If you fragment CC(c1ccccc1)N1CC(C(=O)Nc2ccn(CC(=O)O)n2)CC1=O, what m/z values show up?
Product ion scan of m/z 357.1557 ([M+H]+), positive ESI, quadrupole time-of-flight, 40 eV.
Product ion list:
79.0547 | 4; 96.0562 | 7; 103.0551 | 5; 105.0703 | 89; 122.0718 | 4; 142.0615 | 19; 150.0666 | 8; 178.0616 | 100; 189.0776 | 5; 196.0724 | 18; 206.0562 | 4; 224.0673 | 47
Ion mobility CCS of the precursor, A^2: 182.0
